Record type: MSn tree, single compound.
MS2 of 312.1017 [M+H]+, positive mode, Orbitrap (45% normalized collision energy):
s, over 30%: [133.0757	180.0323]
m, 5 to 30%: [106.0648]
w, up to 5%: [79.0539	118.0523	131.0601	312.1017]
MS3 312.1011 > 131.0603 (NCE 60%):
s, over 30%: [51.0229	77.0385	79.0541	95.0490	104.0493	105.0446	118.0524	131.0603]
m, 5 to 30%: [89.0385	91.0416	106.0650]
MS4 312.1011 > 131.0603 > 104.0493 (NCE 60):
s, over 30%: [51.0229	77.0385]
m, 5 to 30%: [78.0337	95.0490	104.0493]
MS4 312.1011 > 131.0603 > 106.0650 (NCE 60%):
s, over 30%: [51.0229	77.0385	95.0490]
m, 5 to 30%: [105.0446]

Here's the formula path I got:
C16H15ClN5+ -(C8H8ClN3)-> C8H7N2+ -(CHN)-> C7H6N+
1. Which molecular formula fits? C16H14ClN5
2. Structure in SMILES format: Clc1ccc2ncnc(N3C4CCC3c3cn[nH]c3C4)c2c1
